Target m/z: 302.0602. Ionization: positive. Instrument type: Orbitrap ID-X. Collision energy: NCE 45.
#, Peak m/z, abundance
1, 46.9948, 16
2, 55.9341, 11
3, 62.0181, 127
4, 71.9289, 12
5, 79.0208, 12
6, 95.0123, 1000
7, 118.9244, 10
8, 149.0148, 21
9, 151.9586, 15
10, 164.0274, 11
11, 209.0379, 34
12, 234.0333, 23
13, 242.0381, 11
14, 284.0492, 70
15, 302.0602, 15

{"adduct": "[M+H]+", "neutral_mass": "301.0521", "precursor_ion": "C14H12N3O3S+", "fragments": "284.0492 C14H10N3O2S+, 95.0123 C5H3O2+", "neutral_losses": "H2O (water) to 284.0492", "formula": "C14H11N3O3S", "rdbe": "11", "groups": "amide, benzene ring, furan, thiazole", "smiles": "CC(=O)Nc1ccc2nc(NC(=O)c3ccco3)sc2c1"}
